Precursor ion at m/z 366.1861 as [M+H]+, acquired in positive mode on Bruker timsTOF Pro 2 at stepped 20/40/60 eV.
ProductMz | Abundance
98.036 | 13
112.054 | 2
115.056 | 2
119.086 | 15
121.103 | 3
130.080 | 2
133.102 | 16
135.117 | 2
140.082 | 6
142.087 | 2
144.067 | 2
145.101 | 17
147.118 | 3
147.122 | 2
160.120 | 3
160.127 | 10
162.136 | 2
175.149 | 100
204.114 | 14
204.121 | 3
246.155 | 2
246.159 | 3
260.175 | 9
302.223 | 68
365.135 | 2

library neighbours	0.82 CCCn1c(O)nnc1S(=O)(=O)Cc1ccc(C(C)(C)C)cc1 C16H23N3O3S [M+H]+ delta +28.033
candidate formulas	C11H27N9OS2 (+2.3 ppm), C18H27N3O3S (+4.1 ppm), C21H23F4N (+5.9 ppm), C23H27NOS (-6.9 ppm), C10H26F3N7O2S (-8.9 ppm); 48 CHNOPSFCl formulas within 10 ppm
formula	C18H27N3O3S
precursor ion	C18H28N3O3S+
fragments	175.149 C13H19+, 145.101 C11H13+, 119.086 C9H11+
rdbe	7
smiles	Cc1cc(C(C)(C)C)cc(C)c1CS(=O)(=O)c1nnc(O)n1CCC
name	5-[(4-tert-butyl-2,6-dimethylphenyl)methanesulfonyl]-4-propyl-4H-1,2,4-triazol-3-ol
